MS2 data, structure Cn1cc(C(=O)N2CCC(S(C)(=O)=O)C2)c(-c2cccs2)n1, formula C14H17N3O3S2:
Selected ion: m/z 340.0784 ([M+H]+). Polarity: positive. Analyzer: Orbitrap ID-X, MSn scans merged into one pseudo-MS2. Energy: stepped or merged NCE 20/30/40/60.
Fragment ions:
abundant (>30%): 191.027 [C9H7N2OS+] | less abundant (5-30%): 42.034 [C2H4N+]; 122.006; 150.001 | low abundance (<5%): 54.034 [C3H4N+]; 91.054; 121.011; 163.033 [C8H7N2S+]
